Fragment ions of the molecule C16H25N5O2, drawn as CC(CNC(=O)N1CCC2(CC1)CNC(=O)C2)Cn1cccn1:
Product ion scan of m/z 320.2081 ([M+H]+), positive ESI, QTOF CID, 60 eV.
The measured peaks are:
69.0449 18 "C3H5N2+", 81.0449 45 "C4H5N2+", 96.0811 19 "C6H10N+", 123.0921 100 "C7H11N2+", 126.0915 14 "C7H12NO+", 139.0867 20 "C7H11N2O+", 155.1184 80 "C8H15N2O+", 181.0982 18 "C9H13N2O2+"
